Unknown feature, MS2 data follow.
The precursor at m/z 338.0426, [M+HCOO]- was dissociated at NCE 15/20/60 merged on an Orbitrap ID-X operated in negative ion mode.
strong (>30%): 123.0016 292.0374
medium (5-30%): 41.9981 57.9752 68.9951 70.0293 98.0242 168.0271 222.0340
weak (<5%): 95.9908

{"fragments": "292.0374 C10H9F3N3O2S-, 222.0340 C9H8N3O2S-, 98.0242 C4H4NO2-, 70.0293 C3H4NO-, 68.9951 CF3-, 41.9981 CNO-", "formula": "C10H10F3N3O2S", "rdbe": "6", "groups": "amide; alcohol; imidazole; thiazole; trifluoromethyl", "smiles": "CC(O)(CNC(=O)c1csc2cncn12)C(F)(F)F"}
